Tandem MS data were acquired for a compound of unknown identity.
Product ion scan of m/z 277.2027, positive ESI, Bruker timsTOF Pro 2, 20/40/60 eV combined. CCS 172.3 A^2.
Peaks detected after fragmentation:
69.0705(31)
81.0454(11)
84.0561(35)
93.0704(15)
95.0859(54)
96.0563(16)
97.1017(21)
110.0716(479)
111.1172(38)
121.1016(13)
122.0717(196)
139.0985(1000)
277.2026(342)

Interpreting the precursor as [M+H]+ gives M = 277.2027 - 1.0073, i.e. 276.1954 Da.
Within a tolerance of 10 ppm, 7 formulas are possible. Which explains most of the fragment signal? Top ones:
C15H24N4O +1.5 ppm, 100%
C12H25FN4O2 -2.6 ppm, 63%
C13H29N2O2P -4.5 ppm, 98%
C14H29ClN2O -5.1 ppm, 17%
C8H21FN10 +7.1 ppm, 90%
Selected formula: C15H24N4O (error +1.5 ppm, RDBE 6).
MS2 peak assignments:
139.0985 C6H11N4+, loss of C9H14O
122.0717 C6H8N3+, loss of C9H17NO
111.1172 C8H15+, loss of C7H10N4O
110.0716 C5H8N3+, loss of C10H17NO
95.0859 C7H11+, loss of C8H14N4O
Record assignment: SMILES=[nH]1nc(C2CN(C(=O)CC3CCCCC3C)C2)nc1C; formula=C15H24N4O
